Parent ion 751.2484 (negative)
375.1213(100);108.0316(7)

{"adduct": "[2M-H]-", "formula": "C19H16N6O3", "precursor_ion": "C38H31N12O6-", "fragments": "375.1213 C19H15N6O3-, 108.0316 C3H2N5-", "smiles": "O=C(CCc1nc(-c2nnc[nH]2)no1)Nc1ccc(Oc2ccccc2)cc1", "instrument": "Bruker timsTOF Pro 2", "collision_energy": "20 eV", "ccs": "267.6"}
